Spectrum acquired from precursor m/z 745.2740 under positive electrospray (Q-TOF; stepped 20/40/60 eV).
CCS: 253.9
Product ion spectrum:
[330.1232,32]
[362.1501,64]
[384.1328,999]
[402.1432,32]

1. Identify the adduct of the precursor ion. [2M+Na]+
2. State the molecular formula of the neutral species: C21H19N3O3
3. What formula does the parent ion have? C42H38N6NaO6+
4. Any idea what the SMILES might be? COCCN(C(=O)c1cc(-c2ccc(C)cc2)no1)c1ccc(C#N)cc1
